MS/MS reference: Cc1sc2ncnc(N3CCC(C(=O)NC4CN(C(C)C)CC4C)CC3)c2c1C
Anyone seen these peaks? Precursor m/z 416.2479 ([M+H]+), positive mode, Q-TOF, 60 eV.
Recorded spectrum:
BEGIN PEAKS
mass: 274.102, ab: 9, ion: C14H16N3OS+
mass: 273.117, ab: 4, ion: C14H17N4S+
mass: 256.092, ab: 4, ion: C14H14N3S+
mass: 246.107, ab: 15, ion: C13H16N3S+
mass: 244.090, ab: 4, ion: C13H14N3S+
mass: 218.076, ab: 12, ion: C11H12N3S+
mass: 192.060, ab: 100, ion: C9H10N3S+
mass: 180.060, ab: 6, ion: C8H10N3S+
mass: 179.051, ab: 3
mass: 163.033, ab: 22, ion: C8H7N2S+
mass: 126.128, ab: 3, ion: C8H16N+
mass: 84.081, ab: 16, ion: C5H10N+
mass: 82.065, ab: 2, ion: C5H8N+
END PEAKS
